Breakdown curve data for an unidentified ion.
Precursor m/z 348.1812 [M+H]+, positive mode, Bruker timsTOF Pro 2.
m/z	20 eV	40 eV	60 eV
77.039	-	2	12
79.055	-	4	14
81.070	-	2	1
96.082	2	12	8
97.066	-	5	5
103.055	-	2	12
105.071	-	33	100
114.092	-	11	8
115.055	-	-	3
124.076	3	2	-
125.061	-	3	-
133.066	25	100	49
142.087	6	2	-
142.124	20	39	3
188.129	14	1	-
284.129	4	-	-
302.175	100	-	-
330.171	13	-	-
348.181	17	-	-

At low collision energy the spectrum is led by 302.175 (C18H24NO3+); at high energy, 105.071 (C8H9+) takes over.
Fragment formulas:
330.171 C19H24NO4+; 302.175 C18H24NO3+; 188.129 C9H18NO3+; 142.124 C8H16NO+; 133.066 C9H9O+; 114.092 C6H12NO+; 105.071 C8H9+; 103.055 C8H7+
MolecularFormula:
C19H25NO5
Enter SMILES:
CCOC1CC(NC(=O)C2CCOc3ccccc32)(C(=O)O)C1(C)C
